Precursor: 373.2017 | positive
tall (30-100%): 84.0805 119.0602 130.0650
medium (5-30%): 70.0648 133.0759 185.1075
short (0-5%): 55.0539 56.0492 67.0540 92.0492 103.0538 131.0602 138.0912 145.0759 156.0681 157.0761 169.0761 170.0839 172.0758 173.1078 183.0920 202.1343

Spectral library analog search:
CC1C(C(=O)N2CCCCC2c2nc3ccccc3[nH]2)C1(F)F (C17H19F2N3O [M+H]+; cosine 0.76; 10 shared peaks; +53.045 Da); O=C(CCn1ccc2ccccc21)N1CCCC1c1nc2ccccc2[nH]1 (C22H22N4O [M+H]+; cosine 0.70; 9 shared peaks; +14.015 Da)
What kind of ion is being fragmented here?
[M+H]+
Neutral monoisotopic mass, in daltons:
372.1950
Suggest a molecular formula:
C23H24N4O
Which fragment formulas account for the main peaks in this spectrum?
130.0650 C9H8N+, 119.0602 C7H7N2+, 84.0805 C5H10N+
Which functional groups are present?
amide; benzene ring; indole; piperidine; imidazole
Assigned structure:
C1CCC(c2nc3ccccc3[nH]2)N(C(=O)CCn2ccc3ccccc32)C1
MS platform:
Orbitrap ID-X
CE:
NCE 60%
